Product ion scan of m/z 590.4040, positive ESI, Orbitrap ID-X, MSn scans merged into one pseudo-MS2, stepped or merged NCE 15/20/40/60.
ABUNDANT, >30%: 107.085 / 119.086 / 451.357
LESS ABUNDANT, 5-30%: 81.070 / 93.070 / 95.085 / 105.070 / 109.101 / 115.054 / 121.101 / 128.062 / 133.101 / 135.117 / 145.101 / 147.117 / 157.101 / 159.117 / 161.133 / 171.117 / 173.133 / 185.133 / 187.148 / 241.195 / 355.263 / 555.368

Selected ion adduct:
[M+NH4]+
Which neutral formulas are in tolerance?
C34H52O7 (-2.0 ppm), C30H53F5O2S (+2.7 ppm), C25H49ClN10O3 (+4.2 ppm); 89 CHNOPSFCl formulas within 5 ppm
Assigned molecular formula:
C34H52O7
Peak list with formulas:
451.357 C31H47O2+; 121.101 C9H13+; 119.086 C9H11+; 115.054 C9H7+; 107.085 C8H11+; 105.070 C8H9+; 95.085 C7H11+; 93.070 C7H9+
To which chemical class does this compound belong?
Lipids and lipid-like molecules > Prenol lipids > Triterpenoids
Identify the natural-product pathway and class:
Terpenoids; Triterpenoids
Substructures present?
carboxylic acid; ester; alcohol; steroid-type tetracycle
Structure, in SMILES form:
C=C(CCC(C)C1CCC2(C)C3=C(CC(O)C12C)C1(C)CCC(OC(=O)CC(=O)O)C(C)(C)C1CC3)C(C)C(=O)O
Has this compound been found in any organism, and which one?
Piptoporus betulinus
